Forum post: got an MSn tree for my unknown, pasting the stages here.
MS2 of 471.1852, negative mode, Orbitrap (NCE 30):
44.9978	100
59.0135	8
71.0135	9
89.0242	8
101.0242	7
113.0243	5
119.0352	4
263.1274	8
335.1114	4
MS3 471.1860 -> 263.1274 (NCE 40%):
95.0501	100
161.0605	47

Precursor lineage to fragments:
C22H31O11- -(C7H12O7)-> C15H19O4-
- Which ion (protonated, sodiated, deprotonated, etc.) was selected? [M+HCOO]-
- Formula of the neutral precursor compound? C21H30O9
- How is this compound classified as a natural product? Terpenoids / Sesquiterpenoids
- Structure, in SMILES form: C=C1C(=O)OC2C1CCC(C)(O)C1CC(OC3OC(CO)C(O)C(O)C3O)C(=C)C21
